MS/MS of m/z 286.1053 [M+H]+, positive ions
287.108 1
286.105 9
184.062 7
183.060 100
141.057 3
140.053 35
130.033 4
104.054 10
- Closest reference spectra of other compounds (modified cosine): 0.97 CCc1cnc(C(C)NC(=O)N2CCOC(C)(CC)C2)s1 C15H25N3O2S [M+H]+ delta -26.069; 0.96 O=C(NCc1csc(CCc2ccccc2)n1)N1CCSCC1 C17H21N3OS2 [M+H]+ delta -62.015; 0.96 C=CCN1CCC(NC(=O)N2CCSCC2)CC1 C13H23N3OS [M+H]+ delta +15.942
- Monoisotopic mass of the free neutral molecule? 285.0970
- Possible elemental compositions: C6H17Cl2N9 (-1.3 ppm), C12H11N7O2 (+2.1 ppm), C11H15F4NO3 (-2.7 ppm), C12H19N3OS2 (+3.8 ppm), C8H19N3O6S (-5.0 ppm); 33 CHNOPSFCl formulas within 10 ppm
- From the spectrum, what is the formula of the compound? C12H19N3OS2
- For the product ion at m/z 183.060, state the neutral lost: C4H9NS
- rdbe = 5
- Substructure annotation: urea; thioether; thiazole
- Annotation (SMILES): O=C(NCc1csc(C(C)C)n1)N1CCSCC1
- Instrument: Bruker timsTOF Pro 2
- Which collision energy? 20 eV
- Collision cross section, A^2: 167.2
